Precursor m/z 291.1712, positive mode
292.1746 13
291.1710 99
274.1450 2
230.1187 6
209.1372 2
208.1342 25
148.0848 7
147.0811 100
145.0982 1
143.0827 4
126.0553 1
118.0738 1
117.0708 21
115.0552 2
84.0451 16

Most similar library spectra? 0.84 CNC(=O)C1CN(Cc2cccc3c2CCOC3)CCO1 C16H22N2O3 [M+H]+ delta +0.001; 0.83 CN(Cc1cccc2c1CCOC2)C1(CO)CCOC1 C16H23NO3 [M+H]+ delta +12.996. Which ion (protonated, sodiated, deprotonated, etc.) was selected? [M+H]+. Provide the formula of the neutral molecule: C16H22N2O3. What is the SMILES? NC(=O)CC1CN(Cc2cccc3c2CCOC3)CCO1. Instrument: Bruker timsTOF Pro 2. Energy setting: 20 eV. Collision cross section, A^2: 169.8.
